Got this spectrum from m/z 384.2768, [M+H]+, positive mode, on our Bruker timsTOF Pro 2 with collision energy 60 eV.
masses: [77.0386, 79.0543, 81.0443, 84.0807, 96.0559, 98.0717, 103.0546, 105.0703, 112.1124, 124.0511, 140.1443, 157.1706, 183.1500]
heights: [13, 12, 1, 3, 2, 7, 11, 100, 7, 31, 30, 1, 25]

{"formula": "C22H33N5O", "smiles": "CCN1CCC(CCNC(=O)Nc2nn(C(C)c3ccccc3)cc2C)CC1"}
